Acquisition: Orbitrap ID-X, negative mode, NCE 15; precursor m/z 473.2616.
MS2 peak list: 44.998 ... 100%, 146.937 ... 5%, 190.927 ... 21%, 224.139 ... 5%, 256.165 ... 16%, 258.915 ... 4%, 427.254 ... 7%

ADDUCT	[M+HCOO]-
NEUTRAL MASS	428.2635
CANDIDATE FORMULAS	C20H36N4O6 (-0.2 ppm), C29H33FN2 (+1.4 ppm), C13H36N10O4S (-1.8 ppm); 33 CHNOPSFCl formulas within 5 ppm
FORMULA	C20H36N4O6
FRAGMENTS	44.998 CHO2-
SMILES	O=C(NC(C(=O)OC)C(C)CC)N1CCN(C(=O)NC(C(=O)OC)C(C)CC)CC1
